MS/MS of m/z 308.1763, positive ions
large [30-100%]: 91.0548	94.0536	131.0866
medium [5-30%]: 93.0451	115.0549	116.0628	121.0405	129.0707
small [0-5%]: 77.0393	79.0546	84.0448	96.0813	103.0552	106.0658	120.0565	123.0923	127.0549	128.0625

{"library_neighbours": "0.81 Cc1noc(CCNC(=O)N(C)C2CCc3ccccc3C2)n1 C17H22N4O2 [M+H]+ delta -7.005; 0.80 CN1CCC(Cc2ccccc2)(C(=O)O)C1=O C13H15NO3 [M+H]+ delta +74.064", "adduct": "[M+H]+", "formula": "C19H21N3O", "fragments": "131.0866 C10H11+, 94.0536 C5H6N2+, 91.0548 C7H7+", "smiles": "O=C(Cc1cncnc1)N(C1CC1)C1CCCc2ccccc21", "instrument": "Bruker timsTOF Pro 2", "collision_energy": "60 eV", "ccs": "177.5"}
